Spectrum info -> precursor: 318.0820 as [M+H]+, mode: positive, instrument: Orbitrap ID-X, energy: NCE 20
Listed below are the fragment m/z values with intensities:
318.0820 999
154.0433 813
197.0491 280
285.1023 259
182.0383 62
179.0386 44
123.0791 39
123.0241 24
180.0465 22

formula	C14H12FN5OS
fragments	179.0386 C7H7N4S+; 154.0433 C6H8N3S+
smiles	Cc1cc(N)nc(SCc2nnc(-c3ccc(F)cc3)o2)n1
